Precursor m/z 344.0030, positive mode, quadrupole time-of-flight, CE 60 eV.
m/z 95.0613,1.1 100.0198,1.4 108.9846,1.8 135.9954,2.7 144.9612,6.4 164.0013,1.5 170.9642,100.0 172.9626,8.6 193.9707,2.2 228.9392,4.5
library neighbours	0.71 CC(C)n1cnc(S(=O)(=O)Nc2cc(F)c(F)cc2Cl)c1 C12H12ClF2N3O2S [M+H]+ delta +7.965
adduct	[M+H]+
neutral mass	342.9949
formula	C13H11Cl2N3O2S
fragments	228.9392 C8H3Cl2N2S+; 144.9612 C6H3Cl2+
rdbe	9
smiles	O=C(O)C1CCCN1c1nnc(-c2cc(Cl)cc(Cl)c2)s1
